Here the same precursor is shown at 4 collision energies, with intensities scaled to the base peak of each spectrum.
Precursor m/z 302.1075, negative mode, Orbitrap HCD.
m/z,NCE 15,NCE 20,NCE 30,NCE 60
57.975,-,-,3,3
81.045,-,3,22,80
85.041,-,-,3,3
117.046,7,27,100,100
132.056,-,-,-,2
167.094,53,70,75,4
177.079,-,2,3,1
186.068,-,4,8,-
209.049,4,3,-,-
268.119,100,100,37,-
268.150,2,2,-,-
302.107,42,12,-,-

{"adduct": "[M-H]-", "formula": "C14H17N5OS", "smiles": "Cc1cnn(CCC(=O)NNC(=S)Nc2ccccc2)c1"}
